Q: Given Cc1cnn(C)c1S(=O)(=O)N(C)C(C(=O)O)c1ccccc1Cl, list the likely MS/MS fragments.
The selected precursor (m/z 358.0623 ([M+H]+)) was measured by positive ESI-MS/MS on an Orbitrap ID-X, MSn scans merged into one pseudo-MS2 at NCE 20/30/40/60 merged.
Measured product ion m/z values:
mz:358.061 ab:0.227 (C14H17ClN3O4S+); mz:312.056 ab:0.036 (C13H15ClN3O2S+); mz:190.064 ab:1.000 (C6H12N3O2S+); mz:169.005 ab:0.341 (C8H6ClO2+); mz:159.022 ab:0.061 (C5H7N2O2S+)
mz:154.042 ab:0.238 (C8H9ClN+); mz:141.010 ab:0.223 (C7H6ClO+); mz:113.015 ab:0.115 (C6H6Cl+); mz:97.076 ab:0.783 (C5H9N2+); mz:96.068 ab:0.045 (C5H8N2+)
mz:95.060 ab:0.159 (C5H7N2+); mz:95.049 ab:0.186; mz:93.996 ab:0.173 (CH4NO2S+); mz:77.038 ab:0.140 (C6H5+); mz:68.049 ab:0.030
mz:56.049 ab:0.098; mz:55.042 ab:0.114; mz:54.034 ab:0.083; mz:51.023 ab:0.068; mz:42.034 ab:0.062 (C2H4N+)
